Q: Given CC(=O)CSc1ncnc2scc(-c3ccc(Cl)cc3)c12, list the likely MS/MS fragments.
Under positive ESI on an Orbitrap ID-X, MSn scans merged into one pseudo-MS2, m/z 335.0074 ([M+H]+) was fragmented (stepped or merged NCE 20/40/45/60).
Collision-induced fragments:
strong (>30%): 276.966 335.007
medium (5-30%): 214.986 241.997 244.993 277.973 278.981 292.997
weak (<5%): 174.010 224.040 243.986 259.009
